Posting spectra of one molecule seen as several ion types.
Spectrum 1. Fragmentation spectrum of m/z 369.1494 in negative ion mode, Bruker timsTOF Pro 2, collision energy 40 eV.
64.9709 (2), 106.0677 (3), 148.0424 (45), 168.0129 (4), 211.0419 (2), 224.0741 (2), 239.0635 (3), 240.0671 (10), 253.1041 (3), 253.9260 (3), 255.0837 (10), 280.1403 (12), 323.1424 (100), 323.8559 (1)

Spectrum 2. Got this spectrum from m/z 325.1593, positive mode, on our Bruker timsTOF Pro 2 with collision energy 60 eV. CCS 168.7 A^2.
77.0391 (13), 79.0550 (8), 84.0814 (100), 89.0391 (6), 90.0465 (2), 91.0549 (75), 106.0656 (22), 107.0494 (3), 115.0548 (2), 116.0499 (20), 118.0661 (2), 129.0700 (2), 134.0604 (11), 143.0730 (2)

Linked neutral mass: 324.1512 from 369.1494 as [M+HCOO]-; 324.1520 from 325.1593 as [M+H]+
formula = C16H24N2O3S
fragments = from the [M+HCOO]- precursor, 323.1424 C16H23N2O3S-; 168.0129 C7H6NO2S-; 148.0424 C5H10NO2S-
smiles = C(NC(=O)CCC)c1cccc(S(=O)(=O)N2CCCCC2)c1
name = N-{[3-(piperidine-1-sulfonyl)phenyl]methyl}butanamide
